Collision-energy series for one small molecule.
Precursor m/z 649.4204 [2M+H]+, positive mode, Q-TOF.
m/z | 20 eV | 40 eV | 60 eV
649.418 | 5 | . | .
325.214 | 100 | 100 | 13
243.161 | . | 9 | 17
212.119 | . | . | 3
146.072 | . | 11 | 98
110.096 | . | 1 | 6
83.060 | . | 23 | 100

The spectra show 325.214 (C18H25N6+) as the strongest signal at low energy, with 83.060 (C4H7N2+) taking its place at high energy.
formula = C18H24N6
smiles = CN(CC1CCCN(C)C1c1cncn1C)c1ccc(C#N)nc1
